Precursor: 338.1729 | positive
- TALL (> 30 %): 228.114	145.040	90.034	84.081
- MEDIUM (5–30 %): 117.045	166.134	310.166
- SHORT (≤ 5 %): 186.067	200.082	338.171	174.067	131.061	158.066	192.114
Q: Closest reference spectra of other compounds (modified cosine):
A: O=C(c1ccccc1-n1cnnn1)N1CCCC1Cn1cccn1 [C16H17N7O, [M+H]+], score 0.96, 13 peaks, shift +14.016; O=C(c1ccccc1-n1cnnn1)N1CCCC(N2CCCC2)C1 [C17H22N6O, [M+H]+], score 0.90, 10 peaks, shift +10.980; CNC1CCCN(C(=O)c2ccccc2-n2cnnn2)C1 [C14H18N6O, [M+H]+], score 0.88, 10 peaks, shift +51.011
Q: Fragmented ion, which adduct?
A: [M+H]+
Q: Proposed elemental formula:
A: C17H19N7O
Q: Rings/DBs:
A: 12
Q: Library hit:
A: 1-(2-{2-[(4-methyl-1H-pyrazol-1-yl)methyl]pyrrolidine-1-carbonyl}phenyl)-1H-1,2,3,4-tetrazole
Q: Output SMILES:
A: Cc1cnn(CC2CCCN2C(=O)c2ccccc2-n2cnnn2)c1
Q: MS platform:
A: Bruker timsTOF Pro 2
Q: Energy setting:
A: 20/40/60 eV combined
Q: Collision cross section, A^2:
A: 173.3
